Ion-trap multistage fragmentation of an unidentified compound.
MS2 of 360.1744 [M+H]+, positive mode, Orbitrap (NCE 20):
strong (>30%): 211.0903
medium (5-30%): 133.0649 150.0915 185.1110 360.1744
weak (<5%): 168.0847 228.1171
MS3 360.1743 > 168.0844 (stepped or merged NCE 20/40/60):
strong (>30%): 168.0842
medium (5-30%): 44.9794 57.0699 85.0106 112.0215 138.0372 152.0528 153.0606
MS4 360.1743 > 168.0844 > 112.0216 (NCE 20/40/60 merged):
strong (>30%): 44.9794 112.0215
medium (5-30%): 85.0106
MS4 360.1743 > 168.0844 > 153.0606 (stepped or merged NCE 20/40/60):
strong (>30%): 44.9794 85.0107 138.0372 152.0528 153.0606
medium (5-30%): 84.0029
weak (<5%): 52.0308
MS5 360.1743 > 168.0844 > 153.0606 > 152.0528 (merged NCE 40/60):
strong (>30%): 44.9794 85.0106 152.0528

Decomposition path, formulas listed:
C19H26N3O2S+ -(C10H12N2O2)-> C9H14NS+ -(C4H8)-> C5H6NS+
C19H26N3O2S+ -(C10H12N2O2)-> C9H14NS+ -(CH3)-> C8H11NS+ -(H)-> C8H10NS+
Formula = C19H25N3O2S
Smiles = CC(C)(C)c1nc(CCNC(=O)NC2c3ccccc3CC2O)cs1
